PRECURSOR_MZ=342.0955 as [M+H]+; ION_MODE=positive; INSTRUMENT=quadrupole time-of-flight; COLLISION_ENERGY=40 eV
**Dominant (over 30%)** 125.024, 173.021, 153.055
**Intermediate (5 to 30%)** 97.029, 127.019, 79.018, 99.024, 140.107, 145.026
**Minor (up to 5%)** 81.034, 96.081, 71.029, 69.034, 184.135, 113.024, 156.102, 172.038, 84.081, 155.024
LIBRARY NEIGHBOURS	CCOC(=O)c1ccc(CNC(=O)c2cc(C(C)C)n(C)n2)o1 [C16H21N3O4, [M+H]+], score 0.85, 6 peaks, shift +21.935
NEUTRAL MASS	341.0875
FORMULA	C16H14F3NO4
FRAGMENTS	173.021 C8H4F3O+, 153.055 C8H9O3+, 145.026 C7H4F3+, 125.024 C6H5O3+, 97.029 C5H5O2+, 81.034 C5H5O+, 79.018 C5H3O+
SMILES	CCOC(=O)c1ccc(CNC(=O)c2ccccc2C(F)(F)F)o1
